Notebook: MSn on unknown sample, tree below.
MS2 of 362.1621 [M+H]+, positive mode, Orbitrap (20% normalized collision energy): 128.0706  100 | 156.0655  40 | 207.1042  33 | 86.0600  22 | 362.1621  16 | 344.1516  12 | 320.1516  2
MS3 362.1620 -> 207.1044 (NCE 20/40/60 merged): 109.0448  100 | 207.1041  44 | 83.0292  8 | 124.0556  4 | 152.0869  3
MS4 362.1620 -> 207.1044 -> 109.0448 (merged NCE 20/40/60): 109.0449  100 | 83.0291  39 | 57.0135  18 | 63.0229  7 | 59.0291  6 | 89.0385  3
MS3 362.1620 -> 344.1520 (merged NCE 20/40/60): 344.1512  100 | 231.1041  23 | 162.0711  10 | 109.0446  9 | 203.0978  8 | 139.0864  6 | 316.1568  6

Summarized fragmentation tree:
C17H21FN5O3+ -(C7H9NO3)-> C10H12FN4+ -(C3H6N4)-> C7H6F+
C17H21FN5O3+ -(H2O)-> C17H19FN5O2+
Composition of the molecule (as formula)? C17H20FN5O3. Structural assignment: CC(=O)N1CC(O)CC1C(=O)Nc1nnn(Cc2ccccc2F)c1C.
